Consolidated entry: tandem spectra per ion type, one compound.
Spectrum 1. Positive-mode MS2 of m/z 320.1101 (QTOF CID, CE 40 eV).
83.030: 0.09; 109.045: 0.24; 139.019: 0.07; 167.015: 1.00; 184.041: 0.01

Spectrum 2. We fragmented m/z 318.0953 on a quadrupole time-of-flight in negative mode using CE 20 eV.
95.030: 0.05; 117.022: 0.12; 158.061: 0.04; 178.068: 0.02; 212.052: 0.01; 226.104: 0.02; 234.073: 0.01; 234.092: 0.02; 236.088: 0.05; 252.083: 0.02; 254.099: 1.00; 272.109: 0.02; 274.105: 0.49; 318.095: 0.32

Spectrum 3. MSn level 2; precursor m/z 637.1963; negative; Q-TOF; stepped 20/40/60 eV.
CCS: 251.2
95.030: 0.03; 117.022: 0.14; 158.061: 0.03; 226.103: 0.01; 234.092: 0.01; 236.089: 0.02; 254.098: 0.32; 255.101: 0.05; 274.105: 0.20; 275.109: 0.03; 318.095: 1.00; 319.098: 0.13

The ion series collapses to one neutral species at 319.1028 from 320.1101 as [M+H]+; 319.1026 from 318.0953 as [M-H]-; 319.1018 from 637.1963 as [2M-H]-.
Question: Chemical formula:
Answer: C17H15F2NO3
Question: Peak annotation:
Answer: from the [M-H]- precursor, 274.105 C16H14F2NO-, 254.099 C16H13FNO-, 236.088 C16H11FN-, 117.022 C7H3NO-, 95.030 C6H4F-
Question: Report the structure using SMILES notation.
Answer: O=C(O)c1ccc(C(=O)NCCCc2cccc(F)c2)c(F)c1
